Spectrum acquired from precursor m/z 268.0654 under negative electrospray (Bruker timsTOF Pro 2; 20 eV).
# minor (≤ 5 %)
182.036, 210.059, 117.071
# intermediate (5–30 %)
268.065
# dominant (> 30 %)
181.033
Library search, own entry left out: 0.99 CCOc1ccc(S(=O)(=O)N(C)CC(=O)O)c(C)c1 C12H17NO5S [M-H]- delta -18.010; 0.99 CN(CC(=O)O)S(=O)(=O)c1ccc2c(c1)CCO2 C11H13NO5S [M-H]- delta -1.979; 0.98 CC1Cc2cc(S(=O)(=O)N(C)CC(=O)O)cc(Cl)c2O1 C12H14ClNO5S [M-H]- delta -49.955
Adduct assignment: [M-H]-
Empirical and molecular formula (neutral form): C12H15NO4S
Elemental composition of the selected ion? C12H14NO4S-
Fragmentation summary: 181.033 C9H9O2S-
Identity: 2-(N-methyl-2,3-dihydro-1H-indene-5-sulfonamido)acetic acid
Deduced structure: CN(CC(=O)O)S(=O)(=O)c1ccc2c(c1)CCC2
